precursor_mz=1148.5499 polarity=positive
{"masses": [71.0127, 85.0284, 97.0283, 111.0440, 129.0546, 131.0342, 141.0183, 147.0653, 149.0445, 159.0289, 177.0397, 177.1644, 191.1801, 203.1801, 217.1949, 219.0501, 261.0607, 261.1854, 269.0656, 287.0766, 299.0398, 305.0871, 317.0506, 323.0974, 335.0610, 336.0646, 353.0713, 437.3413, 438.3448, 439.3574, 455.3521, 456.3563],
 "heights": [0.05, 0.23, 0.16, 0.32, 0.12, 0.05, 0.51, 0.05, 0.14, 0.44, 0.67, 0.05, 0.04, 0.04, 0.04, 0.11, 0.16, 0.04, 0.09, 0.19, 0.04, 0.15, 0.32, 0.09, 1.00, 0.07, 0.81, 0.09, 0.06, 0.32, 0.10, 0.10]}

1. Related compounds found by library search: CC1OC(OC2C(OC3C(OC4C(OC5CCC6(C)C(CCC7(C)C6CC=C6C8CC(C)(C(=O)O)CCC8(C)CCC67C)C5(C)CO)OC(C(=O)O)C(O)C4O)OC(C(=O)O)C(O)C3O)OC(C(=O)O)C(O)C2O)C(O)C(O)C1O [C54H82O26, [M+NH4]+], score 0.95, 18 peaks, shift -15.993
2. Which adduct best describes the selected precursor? [M+NH4]+
3. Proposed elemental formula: C54H82O25
4. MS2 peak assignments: 439.3574 C30H47O2+; 111.0440 C6H7O2+; 85.0284 C4H5O2+
5. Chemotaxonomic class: Prenol lipids / Terpene glycosides
6. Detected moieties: carboxylic acid; alcohol; glycoside
7. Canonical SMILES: CC1OC(OC2C(OC3C(OC4C(OC5CCC6(C)C(CCC7(C)C6CC=C6C8CC(C)(C(=O)O)CCC8(C)CCC67C)C5(C)C)OC(C(=O)O)C(O)C4O)OC(C(=O)O)C(O)C3O)OC(C(=O)O)C(O)C2O)C(O)C(O)C1O
8. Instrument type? Orbitrap ID-X
9. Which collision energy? NCE 20%
